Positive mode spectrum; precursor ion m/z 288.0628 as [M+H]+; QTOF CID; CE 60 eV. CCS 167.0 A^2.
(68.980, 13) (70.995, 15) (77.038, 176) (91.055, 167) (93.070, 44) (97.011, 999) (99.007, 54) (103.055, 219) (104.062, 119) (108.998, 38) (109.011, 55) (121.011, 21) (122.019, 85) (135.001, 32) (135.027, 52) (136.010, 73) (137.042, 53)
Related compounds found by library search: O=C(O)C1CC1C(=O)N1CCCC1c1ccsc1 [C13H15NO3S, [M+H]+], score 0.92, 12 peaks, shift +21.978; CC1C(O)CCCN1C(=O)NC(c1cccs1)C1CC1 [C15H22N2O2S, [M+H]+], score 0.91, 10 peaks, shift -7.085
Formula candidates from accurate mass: C14H13N3S2 (+1.5 ppm), C16H14ClNS (+6.9 ppm), C10H13N3O5S (-7.2 ppm); 45 CHNOPSFCl formulas within 10 ppm
Determine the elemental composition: C14H13N3S2
Propose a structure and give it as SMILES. c1csc(C(Nc2ncnc3sccc23)C2CC2)c1
Record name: N-[cyclopropyl(thiophen-2-yl)methyl]thieno[2,3-d]pyrimidin-4-amine
